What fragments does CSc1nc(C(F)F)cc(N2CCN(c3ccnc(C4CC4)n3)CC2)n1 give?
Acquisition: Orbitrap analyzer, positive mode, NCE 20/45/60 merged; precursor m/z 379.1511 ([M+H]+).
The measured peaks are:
| m/z | rel. int. | ion |
|---|---|---|
| 95.060 | 2 |  |
| 162.102 | 15 | C9H12N3+ |
| 188.118 | 9 | C11H14N3+ |
| 198.084 | 7 | C9H10F2N3+ |
| 209.042 | 3 |  |
| 218.056 | 12 | C8H10F2N3S+ |
| 244.071 | 64 | C10H12F2N3S+ |
| 379.151 | 100 | C17H21F2N6S+ |
